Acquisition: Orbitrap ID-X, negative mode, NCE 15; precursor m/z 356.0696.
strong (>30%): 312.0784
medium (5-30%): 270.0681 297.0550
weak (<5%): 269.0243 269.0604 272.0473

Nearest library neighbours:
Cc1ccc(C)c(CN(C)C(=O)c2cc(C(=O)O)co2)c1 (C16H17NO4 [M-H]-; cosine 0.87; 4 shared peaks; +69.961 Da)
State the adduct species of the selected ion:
[M-H]-
Candidate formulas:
C19H16ClNO4 (+0.3 ppm), C10H9F6N7O (-1.1 ppm), C8H19Cl2F2N5O4 (-3.8 ppm), C20H17ClFNS (+4.1 ppm), C13H16F4NO4P (+4.4 ppm); 55 CHNOPSFCl formulas within 5 ppm
What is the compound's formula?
C19H16ClNO4
Which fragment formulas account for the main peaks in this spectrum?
312.0784 C18H15ClNO2-, 297.0550 C17H12ClNO2-, 270.0681 C16H13ClNO-
What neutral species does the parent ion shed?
CO2 (carbon dioxide) to 312.0784
Predicted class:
Indoles and derivatives / Benzoylindoles
What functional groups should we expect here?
carboxylic acid; methoxy; benzene ring; indole; aryl chloride
Structure, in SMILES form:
c1(C)c(CC(=O)O)c2cc(OC)ccc2n1C(=O)c1ccc(Cl)cc1
Q: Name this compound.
indomethacin
